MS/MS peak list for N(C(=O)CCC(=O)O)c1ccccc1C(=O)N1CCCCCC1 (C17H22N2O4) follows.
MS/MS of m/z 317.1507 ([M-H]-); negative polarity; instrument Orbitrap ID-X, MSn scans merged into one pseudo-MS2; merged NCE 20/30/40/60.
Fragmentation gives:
mass/charge: 55.019, 65.040, 73.029, 92.051, 99.008, 117.046, 120.045, 135.056, 148.077, 217.134, 273.161, 317.150
abundance: 0.039, 0.028, 0.035, 1.000, 0.121, 0.221, 0.025, 0.220, 0.024, 0.488, 0.037, 0.073
assignment: C3H3O-, C5H5-, C3H5O2-, C6H6N-, C4H3O3-, C7H5N2-, C7H6NO-, C7H7N2O-, C9H10NO-, C13H17N2O-, C16H21N2O2-, C17H21N2O4-
